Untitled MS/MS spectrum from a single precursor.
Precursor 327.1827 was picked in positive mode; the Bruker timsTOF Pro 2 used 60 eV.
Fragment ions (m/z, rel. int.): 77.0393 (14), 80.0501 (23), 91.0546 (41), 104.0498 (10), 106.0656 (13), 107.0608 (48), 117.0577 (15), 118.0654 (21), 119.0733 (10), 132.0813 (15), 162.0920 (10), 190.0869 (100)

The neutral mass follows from [M+H]+ as 327.1827 - 1.0073 = 326.1754 Da.
10 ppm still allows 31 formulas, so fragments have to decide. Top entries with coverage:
C15H23FN4O3 0.0 ppm, 100%
C16H27N2O3P -1.6 ppm, 100%
C18H22N4O2 +3.5 ppm, 100%
C15H26N4O2S -6.8 ppm, 100%
Result: C18H22N4O2 (+3.5 ppm, RDBE 10). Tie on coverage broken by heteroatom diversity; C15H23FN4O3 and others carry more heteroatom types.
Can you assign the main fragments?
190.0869 C11H12NO2+, loss of C7H11N3
132.0813 C9H10N+, loss of C9H13N3O2
118.0654 C8H8N+, loss of C10H15N3O2
117.0577 C8H7N+, loss of C10H16N3O2
107.0608 C6H7N2+, loss of C12H16N2O2
80.0501 C5H6N+, loss of C13H17N3O2
77.0393 C6H5+, loss of C12H18N4O2; phenyl
The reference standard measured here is N-[(6-aminopyridin-3-yl)methyl]-N-methyl-4-(morpholin-4-yl)benzamide, C18H22N4O2, CN(Cc1ccc(N)nc1)C(=O)c1ccc(N2CCOCC2)cc1.
